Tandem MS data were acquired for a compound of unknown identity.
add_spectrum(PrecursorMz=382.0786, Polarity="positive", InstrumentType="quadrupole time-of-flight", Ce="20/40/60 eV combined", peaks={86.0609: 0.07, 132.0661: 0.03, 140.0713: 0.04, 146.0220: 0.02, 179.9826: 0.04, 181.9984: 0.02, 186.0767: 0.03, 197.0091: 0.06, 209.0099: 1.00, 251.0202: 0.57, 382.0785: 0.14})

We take [M+H]+, so the intact neutral weighs 382.0786 - 1.0073 = 381.0713 Da.
Elemental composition C14H15ClF3N3O4 (+2.6 ppm, RDBE 7), picked from 155 formulas within 10 ppm.
Fragment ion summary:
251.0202 C9H7ClF3N2O+, loss of C5H9NO3
209.0099 C7H5ClF3N2+, loss of C7H11NO4
197.0091 C6H5ClF3N2+, loss of C8H11NO4
179.9826 C6H2ClF3N+, loss of C8H14N2O4
86.0609 C4H8NO+, loss of C10H8ClF3N2O3
Pieces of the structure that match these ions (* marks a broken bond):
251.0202 *C(=O)CCNc1ncc(C(F)(F)F)cc1Cl
209.0099 *CNc1ncc(C(F)(F)F)cc1Cl
197.0091 *Nc1ncc(C(F)(F)F)cc1Cl
179.9826 *c1ncc(C(F)(F)F)cc1Cl
Assigned: 4-(3-{[3-chloro-5-(trifluoromethyl)pyridin-2-yl]amino}propanoyl)morpholine-2-carboxylic acid / C14H15ClF3N3O4 / O=C(O)C1CN(C(=O)CCNc2ncc(C(F)(F)F)cc2Cl)CCO1
